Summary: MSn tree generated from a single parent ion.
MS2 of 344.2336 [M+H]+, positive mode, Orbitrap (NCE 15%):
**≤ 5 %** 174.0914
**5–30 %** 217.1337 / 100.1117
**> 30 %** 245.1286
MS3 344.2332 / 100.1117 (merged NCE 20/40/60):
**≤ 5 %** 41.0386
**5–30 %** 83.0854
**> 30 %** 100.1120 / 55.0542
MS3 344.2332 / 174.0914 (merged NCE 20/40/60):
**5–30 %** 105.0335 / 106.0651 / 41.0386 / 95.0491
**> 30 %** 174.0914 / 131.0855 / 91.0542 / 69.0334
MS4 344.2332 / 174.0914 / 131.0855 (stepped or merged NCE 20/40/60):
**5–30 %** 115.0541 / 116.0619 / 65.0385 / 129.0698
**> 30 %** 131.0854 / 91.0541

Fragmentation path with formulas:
C20H30N3O2+, minus C14H16N2O2 gives C6H14N+
C20H30N3O2+, minus C9H18N2O gives C11H12NO+, minus CHNO gives C10H11+
Formula	C20H29N3O2
Smiles	CC(NC(=O)N1CCCC1c1ccccc1)C(=O)N1CCCCC1C
